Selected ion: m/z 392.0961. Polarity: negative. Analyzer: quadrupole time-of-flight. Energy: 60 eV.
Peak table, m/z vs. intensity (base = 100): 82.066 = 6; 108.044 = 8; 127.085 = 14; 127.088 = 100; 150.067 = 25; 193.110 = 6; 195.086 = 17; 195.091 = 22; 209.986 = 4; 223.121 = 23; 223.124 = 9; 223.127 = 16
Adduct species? [M-H]-
Which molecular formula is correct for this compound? C17H20ClN5O2S
Resolved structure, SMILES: CN(C(=O)Nc1nnc(-c2cccc(Cl)c2)s1)C1CCN2CCOC1C2
What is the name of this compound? 3-[5-(3-chlorophenyl)-1,3,4-thiadiazol-2-yl]-1-methyl-1-{4-oxa-1-azabicyclo[3.3.1]nonan-6-yl}urea
